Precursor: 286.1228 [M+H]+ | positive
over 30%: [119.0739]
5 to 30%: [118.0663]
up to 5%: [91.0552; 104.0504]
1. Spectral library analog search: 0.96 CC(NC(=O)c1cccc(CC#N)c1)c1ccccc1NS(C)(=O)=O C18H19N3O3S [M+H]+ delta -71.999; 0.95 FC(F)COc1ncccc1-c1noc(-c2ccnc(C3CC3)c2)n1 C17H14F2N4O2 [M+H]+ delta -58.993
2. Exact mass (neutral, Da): 285.1147
3. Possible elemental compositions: C7H14F3N7O2 (-2.0 ppm), C12H19N3O3S (+2.8 ppm), C10H24NO4PS (-3.0 ppm), C8H19N3O8 (-5.9 ppm); 29 CHNOPSFCl formulas within 10 ppm
4. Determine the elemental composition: C12H19N3O3S
5. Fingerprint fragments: 91.0552 = benzyl/tropylium
6. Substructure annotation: aniline nitrogen; sulfonamide; urea; benzene ring
7. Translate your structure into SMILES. CC(NC(=O)NCC)c1ccccc1NS(C)(=O)=O
8. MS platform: Bruker timsTOF Pro 2
9. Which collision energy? 40 eV
10. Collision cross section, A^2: 163.3
